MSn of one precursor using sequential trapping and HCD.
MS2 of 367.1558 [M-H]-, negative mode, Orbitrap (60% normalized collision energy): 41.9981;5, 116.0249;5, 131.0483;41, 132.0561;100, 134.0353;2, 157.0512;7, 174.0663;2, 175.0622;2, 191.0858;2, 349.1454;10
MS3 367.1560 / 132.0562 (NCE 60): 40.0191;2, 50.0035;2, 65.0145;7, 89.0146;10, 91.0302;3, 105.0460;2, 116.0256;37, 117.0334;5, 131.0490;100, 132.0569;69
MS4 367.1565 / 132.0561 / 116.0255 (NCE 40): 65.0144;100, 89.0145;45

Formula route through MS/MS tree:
C23H19N4O-, minus C16H13NO gives C7H6N3-, minus CH4 gives C6H2N3-
1. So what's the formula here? C23H20N4O
2. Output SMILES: Cc1nc2nccc(C(=O)N3CCc4ccccc4C3c3ccccc3)c2[nH]1
